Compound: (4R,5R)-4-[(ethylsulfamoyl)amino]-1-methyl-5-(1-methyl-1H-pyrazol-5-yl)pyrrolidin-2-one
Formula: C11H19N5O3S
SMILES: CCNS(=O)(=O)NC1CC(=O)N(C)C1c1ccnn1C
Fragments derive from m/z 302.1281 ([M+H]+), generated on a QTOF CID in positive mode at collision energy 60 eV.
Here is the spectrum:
80.0500 / 22.3 "C5H6N+"
83.0611 / 100.0 "C4H7N2+"
95.0609 / 71.4 "C5H7N2+"
96.0451 / 12.6 "C5H6NO+"
107.0609 / 15.0 "C6H7N2+"
109.0766 / 15.5 "C6H9N2+"
111.0558 / 35.3 "C5H7N2O+"
113.0717 / 20.9 "C5H9N2O+"
119.0610 / 29.9 "C7H7N2+"
120.0590 / 20.9
121.0683 / 17.4
134.0711 / 14.3 "C7H8N3+"
Ion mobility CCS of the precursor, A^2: 169.1
